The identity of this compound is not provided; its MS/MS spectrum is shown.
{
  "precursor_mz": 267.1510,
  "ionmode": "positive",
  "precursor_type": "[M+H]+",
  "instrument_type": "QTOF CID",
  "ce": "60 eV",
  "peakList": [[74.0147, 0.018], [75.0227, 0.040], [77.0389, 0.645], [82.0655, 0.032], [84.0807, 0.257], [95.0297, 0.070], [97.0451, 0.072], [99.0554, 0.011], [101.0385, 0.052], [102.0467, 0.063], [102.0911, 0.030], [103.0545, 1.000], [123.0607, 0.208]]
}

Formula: C14H19FN2O2
Smiles: O=C(NCCc1ccc(F)cc1)N1CCC(O)CC1
